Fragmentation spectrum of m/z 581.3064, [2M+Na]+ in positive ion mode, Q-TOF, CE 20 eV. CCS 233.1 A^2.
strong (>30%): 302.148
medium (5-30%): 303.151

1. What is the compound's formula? C14H21N3O3
